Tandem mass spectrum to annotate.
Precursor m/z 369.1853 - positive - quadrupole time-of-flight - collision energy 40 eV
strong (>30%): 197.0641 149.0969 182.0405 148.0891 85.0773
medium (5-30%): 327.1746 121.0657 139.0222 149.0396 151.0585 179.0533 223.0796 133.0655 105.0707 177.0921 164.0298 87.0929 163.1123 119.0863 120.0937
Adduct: [M+H]+
Neutral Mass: 368.1770
Precursor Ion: C18H29N2O4S+
Fragments: 197.0641 C10H13O2S+, 182.0405 C9H10O2S+, 149.0969 C10H13O+
Formula: C18H28N2O4S
Rdbe: 6
Groups: amide, sulfonamide, benzene ring, piperazine
Smiles: CCOc1ccc(C(C)(C)C)cc1S(=O)(=O)N1CCN(C(C)=O)CC1
